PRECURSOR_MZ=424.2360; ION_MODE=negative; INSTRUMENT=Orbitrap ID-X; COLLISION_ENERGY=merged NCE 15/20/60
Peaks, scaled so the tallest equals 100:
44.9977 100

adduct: [M+HCOO]-
formula: C22H29N5O
smiles: O=C(CC1CCc2ccccc2C1)N1CCC(c2nnc3n2CCNC3)CC1
